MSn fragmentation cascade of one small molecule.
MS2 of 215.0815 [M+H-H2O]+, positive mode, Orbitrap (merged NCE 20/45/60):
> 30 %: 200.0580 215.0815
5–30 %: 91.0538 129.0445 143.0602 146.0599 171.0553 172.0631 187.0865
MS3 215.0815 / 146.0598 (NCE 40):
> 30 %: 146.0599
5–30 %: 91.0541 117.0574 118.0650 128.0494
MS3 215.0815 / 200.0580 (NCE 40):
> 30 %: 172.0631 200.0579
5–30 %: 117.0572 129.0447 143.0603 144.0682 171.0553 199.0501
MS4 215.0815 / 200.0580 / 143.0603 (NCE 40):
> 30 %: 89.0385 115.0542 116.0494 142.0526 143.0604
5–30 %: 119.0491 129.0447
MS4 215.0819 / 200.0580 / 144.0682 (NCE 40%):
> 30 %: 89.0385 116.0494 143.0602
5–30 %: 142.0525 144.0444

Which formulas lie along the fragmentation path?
C12H11N2O2+, minus CH3 gives C11H8N2O2+, minus C2HO2 gives C9H7N2+
C12H11N2O2+, minus CH3 gives C11H8N2O2+, minus C2O2 gives C9H8N2+
1. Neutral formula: C12H12N2O3
2. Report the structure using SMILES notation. c1ccc(-c2nn(C)cc2C(=O)O)c(OC)c1
